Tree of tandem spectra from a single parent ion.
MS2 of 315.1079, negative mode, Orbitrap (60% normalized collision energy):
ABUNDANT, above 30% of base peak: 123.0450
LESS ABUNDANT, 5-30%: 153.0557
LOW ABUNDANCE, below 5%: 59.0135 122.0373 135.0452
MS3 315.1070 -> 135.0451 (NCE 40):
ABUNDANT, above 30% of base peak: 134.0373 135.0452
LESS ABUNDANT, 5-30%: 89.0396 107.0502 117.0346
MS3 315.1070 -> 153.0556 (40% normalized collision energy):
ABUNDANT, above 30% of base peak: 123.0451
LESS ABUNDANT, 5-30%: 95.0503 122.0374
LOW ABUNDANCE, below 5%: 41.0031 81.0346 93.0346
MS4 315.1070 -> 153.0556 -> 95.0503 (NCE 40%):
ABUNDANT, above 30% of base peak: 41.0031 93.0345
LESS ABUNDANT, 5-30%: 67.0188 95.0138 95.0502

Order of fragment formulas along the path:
C14H19O8- -(C6H12O6)-> C8H7O2-
C14H19O8- -(C6H10O5)-> C8H9O3- -(C2H2O2)-> C6H7O-
Adduct	[M-H]-
Formula	C14H20O8
Smiles	OCCc1ccc(OC2OC(CO)C(O)C(O)C2O)c(O)c1
Name	2-Hydroxy-4-(2-hydroxyethyl)phenyl-beta-D-glucopyranoside
